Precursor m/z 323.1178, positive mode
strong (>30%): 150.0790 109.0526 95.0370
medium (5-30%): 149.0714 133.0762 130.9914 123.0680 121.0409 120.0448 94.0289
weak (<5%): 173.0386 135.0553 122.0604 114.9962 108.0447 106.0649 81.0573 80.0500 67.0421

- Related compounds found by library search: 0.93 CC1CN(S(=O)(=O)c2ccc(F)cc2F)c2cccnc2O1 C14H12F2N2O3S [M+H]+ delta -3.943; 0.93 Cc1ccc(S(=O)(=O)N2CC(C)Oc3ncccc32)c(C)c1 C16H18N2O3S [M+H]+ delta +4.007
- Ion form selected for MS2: [M+H]+
- Molecular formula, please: C14H18N4O3S
- Neutral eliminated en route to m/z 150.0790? C6H9N2O2S
- Deduced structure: CC1CN(S(=O)(=O)c2cnn(C(C)C)c2)c2cccnc2O1
- MS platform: Bruker timsTOF Pro 2
- Energy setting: 40 eV
- Collision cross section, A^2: 174.1
